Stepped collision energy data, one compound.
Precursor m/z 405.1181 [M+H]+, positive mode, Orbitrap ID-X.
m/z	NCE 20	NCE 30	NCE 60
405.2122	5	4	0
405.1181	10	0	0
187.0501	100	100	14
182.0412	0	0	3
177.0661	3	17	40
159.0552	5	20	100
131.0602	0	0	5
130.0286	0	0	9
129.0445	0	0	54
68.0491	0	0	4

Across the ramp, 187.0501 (C10H7N2O2+) is the base peak at the low end and 159.0552 (C9H7N2O+) at the high end.
Main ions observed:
187.0501 C10H7N2O2+; 177.0661 C9H9N2O2+; 159.0552 C9H7N2O+; 129.0445 C8H5N2+
Predicted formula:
C19H15F3N4O3
Structure, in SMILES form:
O=C(Cn1cnc2ccccc2c1=O)N1CC(Oc2ccnc(C(F)(F)F)c2)C1
